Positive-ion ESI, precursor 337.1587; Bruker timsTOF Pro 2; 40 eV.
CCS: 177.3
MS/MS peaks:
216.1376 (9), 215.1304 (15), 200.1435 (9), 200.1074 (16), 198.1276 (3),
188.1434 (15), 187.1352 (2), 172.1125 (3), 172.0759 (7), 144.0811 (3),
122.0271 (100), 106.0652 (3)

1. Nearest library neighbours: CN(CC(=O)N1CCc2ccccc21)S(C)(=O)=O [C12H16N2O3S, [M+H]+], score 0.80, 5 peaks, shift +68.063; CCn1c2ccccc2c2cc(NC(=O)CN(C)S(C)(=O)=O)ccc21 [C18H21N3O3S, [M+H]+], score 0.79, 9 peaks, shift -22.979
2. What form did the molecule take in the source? [M+H]+
3. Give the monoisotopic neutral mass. 336.1508
4. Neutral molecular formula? C17H24N2O3S
5. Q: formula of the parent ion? C17H25N2O3S+
6. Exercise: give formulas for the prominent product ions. 215.1304 C14H17NO+, 200.1435 C14H18N+, 200.1074 C13H14NO+, 188.1434 C13H18N+, 122.0271 C3H8NO2S+
7. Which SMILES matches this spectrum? CN(CC(=O)N1c2ccccc2C2(C)CCCCC12)S(C)(=O)=O
